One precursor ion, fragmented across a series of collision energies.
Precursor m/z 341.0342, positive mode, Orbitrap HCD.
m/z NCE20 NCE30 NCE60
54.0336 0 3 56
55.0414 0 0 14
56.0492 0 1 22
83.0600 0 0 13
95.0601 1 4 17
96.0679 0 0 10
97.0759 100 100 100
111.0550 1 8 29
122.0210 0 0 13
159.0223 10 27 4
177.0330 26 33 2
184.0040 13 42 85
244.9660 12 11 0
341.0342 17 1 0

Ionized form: [M+H]+
What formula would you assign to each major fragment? 244.9660 C5H4F3N2O2S2+; 159.0223 C5H7N2O2S+; 97.0759 C5H9N2+; 95.0601 C5H7N2+; 83.0600 C4H7N2+
Chemical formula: C10H11F3N4O2S2
Structure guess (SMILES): Cc1cnn(C)c1S(=O)(=O)NCc1nc(C(F)(F)F)cs1
